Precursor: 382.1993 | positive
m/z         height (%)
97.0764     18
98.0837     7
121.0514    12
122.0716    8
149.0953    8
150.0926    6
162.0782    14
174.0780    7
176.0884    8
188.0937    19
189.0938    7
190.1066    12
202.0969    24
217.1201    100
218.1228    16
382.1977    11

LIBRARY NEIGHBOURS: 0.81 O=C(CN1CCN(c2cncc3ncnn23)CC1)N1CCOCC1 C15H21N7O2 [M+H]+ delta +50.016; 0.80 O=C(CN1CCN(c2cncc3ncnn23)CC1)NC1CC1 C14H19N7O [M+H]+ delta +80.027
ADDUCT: [M+H]+
FORMULA: C19H23N7O2
SMILES: CCOc1ccccc1NC(=O)CN1CCN(c2ccc3nncn3n2)CC1
INSTRUMENT: Bruker timsTOF Pro 2
COLLISION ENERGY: 40 eV
CCS: 190.2
